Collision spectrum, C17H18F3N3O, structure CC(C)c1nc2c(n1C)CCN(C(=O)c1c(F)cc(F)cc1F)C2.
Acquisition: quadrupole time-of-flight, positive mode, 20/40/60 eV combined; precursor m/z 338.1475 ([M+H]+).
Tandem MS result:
121.0766  2%, 131.0108  3%, 135.0924  7%, 136.1000  6%, 151.1238  22%, 159.0059  56%, 163.1237  4%, 338.1475  100%
